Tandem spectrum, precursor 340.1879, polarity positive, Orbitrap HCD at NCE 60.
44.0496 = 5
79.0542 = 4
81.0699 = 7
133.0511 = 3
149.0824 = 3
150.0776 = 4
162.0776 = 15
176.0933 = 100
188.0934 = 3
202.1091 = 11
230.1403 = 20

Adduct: [M+H]+
Formula: C17H21N7O
Fragments: 230.1403 C12H16N5+, 176.0933 C8H10N5+, 162.0776 C7H8N5+
Smiles: n1cc2c(N3CCCC(COc4ncc(C)cn4)C3)ncnc2n1C
